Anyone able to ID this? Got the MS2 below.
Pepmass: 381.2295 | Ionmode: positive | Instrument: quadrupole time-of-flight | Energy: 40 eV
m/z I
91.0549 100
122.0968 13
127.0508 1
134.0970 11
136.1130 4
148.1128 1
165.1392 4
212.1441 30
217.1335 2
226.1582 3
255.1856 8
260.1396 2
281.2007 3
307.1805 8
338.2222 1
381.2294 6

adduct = [M+H]+
formula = C22H28N4O2
smiles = Cn1c(=O)cc(N2CC34CCCCC3(CN(Cc3ccccc3)C4)C2)[nH]c1=O
